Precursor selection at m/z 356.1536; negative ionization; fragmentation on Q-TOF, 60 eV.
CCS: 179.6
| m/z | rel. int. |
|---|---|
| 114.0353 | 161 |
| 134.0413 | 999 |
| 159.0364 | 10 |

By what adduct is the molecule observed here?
[M-H]-
Neutral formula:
C18H20FN5O2
Formula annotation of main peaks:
134.0413 C8H5FN-, 114.0353 C8H4N-
Translate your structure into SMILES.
Cn1cnnc1C1CC(O)C(CNC(=O)c2cc3cc(F)ccc3[nH]2)C1
